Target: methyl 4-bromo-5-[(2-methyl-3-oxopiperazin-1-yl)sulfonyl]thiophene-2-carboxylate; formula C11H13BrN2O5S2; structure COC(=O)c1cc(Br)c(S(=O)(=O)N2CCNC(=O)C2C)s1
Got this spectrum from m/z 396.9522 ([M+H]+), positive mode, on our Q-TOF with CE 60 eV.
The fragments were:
strong (>30%): 146.9447 206.9114 [C5H4BrO2S+] 190.9168 [C5H4BrOS+]
medium (5-30%): 180.9138 162.9191 178.9134 175.8927 [C4HBrOS+] 126.9860
weak (<5%): 208.9043 84.0451 [C4H6NO+] 218.9158 84.9739 282.8749 [C6H4BrO4S2+] 218.9112 [C6H4BrO2S+]
CCS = 178.8
